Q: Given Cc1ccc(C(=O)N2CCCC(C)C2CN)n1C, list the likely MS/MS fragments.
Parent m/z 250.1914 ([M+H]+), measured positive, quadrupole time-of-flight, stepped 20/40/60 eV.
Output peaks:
(94.066,8) (C6H8N+)
(95.087,2) (C7H11+)
(96.082,2) (C6H10N+)
(112.113,5) (C7H14N+)
(122.061,100) (C7H8NO+)
(155.119,66) (C8H15N2O+)
(233.165,12) (C14H21N2O+)
(250.192,36) (C14H24N3O+)
